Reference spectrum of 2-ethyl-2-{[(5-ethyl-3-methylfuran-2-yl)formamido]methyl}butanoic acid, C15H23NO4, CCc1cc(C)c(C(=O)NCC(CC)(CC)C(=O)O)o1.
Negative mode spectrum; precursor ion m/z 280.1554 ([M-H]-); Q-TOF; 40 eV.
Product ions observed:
Abundant [> 30 %]: m/z 152.071 [C8H10NO2-], 109.066 [C7H9O-]
Less abundant [5–30 %]: m/z 115.078 [C6H11O2-]
Low abundance [≤ 5 %]: m/z 129.033
